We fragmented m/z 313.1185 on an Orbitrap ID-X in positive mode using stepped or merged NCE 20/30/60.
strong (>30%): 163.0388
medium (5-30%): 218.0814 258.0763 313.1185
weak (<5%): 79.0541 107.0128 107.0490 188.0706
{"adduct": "[M+H]+", "neutral_mass": "312.1110", "precursor_ion": "C17H17N2O4+", "fragments": "218.0814 C12H12NO3+, 163.0388 C9H7O3+, 107.0490 C7H7O+", "formula": "C17H16N2O4", "rdbe": "11", "groups": "amide, benzene ring, pyridine", "smiles": "O=C(c1cccc2c1OCCO2)N1CC(Oc2ccncc2)C1"}
